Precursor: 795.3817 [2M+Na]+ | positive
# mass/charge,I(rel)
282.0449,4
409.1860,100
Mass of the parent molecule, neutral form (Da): 386.1954. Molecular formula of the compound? C20H26N4O4. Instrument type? Bruker timsTOF Pro 2. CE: 20 eV. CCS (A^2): 259.8.
